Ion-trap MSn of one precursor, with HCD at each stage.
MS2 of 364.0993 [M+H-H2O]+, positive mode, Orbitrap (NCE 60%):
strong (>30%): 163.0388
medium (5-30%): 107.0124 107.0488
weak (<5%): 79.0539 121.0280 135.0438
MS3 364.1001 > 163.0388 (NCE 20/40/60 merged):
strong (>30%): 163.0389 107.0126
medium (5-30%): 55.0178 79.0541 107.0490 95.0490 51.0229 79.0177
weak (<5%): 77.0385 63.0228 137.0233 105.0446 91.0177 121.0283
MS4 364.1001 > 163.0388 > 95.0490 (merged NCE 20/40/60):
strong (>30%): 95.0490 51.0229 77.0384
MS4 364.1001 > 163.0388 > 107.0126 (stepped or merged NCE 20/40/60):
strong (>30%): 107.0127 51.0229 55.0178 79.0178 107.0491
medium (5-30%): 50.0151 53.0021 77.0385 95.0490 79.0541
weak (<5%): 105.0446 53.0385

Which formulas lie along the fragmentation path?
C21H18NO3S+ -(C12H11NS)-> C9H7O3+ -(C3O2)-> C6H7O+
C21H18NO3S+ -(C12H11NS)-> C9H7O3+ -(C3H4O)-> C6H3O2+
{"formula": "C21H19NO4S", "smiles": "c1cc2c(c(C(=O)NCC(O)c3ccc(-c4cccs4)cc3)c1)OCCO2"}
